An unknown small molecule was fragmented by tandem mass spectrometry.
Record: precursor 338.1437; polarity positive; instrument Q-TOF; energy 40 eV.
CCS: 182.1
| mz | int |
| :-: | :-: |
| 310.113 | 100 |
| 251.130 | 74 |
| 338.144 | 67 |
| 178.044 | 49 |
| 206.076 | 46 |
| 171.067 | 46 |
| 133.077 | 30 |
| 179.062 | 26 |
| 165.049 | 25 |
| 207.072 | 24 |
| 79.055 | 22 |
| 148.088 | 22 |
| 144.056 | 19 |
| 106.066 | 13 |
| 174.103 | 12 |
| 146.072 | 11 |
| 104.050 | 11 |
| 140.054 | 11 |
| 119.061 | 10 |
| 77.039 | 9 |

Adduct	[M+H]+
Formula	C18H19N5S
Smiles	c1ccccc1-c1nnc(Sc2ncnc3c2CCCC3)n1CC
